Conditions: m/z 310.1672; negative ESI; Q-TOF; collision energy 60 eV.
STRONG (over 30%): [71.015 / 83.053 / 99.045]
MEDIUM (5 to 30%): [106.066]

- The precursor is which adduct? [M-H]-
- Candidate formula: C16H25NO5
- What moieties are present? carboxylic acid, alcohol, carbamate, piperidine
- Top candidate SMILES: O=C(OC1CCCC1)N1CCCC(O)(C2(C(=O)O)CCC2)C1
